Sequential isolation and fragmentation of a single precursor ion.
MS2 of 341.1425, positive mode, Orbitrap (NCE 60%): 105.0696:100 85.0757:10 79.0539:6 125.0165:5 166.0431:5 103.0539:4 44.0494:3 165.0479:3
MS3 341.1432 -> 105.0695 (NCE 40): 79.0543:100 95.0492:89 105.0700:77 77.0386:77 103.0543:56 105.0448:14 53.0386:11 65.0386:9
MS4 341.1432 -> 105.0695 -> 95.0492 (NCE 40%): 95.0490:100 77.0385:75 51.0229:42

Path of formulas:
C18H21N4OS+ -(C10H12N4OS)-> C8H9+
adduct: [M+H]+
formula: C18H20N4OS
smiles: Cc1ccc(CC(=O)N2CCN(c3snc(C)c3C#N)CC2)cc1
